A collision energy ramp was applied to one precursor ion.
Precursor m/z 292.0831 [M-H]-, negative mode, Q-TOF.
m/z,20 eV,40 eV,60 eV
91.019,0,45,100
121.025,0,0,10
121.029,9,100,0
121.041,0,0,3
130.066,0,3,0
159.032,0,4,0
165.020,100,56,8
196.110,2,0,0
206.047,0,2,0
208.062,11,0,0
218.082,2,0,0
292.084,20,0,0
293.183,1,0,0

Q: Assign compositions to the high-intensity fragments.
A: 208.062 C10H10NO4-; 121.029 C7H5O2-; 91.019 C6H3O-
Q: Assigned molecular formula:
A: C14H15NO6
Q: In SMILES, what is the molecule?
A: c1(C(=O)N2CCOC(CC(=O)O)C2)ccc2c(c1)OCO2
Q: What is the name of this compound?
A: 2-[4-(1,3-dioxaindane-5-carbonyl)morpholin-2-yl]acetic acid
